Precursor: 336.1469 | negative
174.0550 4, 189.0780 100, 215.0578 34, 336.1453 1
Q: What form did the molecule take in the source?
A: [M-H]-
Q: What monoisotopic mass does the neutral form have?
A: 337.1539
Q: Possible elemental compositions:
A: C18H19N5O2 (+0.9 ppm), C13H20ClN9 (+3.4 ppm), C17H23NO6 (+4.9 ppm); 38 CHNOPSFCl formulas within 10 ppm
Q: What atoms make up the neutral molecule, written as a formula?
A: C18H19N5O2
Q: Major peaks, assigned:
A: 215.0578 C10H7N4O2-; 189.0780 C9H9N4O-
Q: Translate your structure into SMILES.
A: Cc1ccc(C)c(NC(=O)CN(C)C(=O)c2ccc3nncn3c2)c1
Q: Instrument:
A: Bruker timsTOF Pro 2
Q: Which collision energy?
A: 20 eV
Q: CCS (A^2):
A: 183.5
